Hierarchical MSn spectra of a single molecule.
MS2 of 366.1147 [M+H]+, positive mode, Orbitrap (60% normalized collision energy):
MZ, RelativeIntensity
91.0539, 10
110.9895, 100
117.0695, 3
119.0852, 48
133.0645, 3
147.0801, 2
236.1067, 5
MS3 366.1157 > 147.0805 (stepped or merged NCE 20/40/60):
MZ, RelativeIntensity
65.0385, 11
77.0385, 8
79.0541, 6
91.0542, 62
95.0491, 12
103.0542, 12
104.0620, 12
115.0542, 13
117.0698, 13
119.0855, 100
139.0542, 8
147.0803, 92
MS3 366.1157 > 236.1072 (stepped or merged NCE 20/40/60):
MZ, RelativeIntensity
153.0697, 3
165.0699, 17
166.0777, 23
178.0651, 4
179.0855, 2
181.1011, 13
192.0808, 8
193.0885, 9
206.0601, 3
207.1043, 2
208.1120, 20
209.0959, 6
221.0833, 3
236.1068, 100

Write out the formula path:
C21H20NO3S+ -(C11H9NO2S)-> C10H11O+
C21H20NO3S+ -(C5H6O2S)-> C16H14NO+
- Best-fit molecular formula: C21H19NO3S
- Connectivity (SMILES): C(Oc1cccc(NC(=O)c2cccs2)c1)C(=O)c1ccc(C)c(C)c1
